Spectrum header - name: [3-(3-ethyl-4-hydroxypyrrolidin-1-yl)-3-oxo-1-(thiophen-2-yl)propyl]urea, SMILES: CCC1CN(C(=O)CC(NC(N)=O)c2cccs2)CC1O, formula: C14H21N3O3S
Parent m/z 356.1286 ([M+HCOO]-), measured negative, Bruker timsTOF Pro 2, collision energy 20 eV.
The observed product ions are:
MID-SIZE PEAKS, 5-30%:
232.083, 194.030 [C9H8NO2S-], 166.032 [C8H8NOS-]
BIG PEAKS, >30%:
250.091 [C13H16NO2S-], 310.123 [C14H20N3O3S-]
CCS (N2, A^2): 181.4
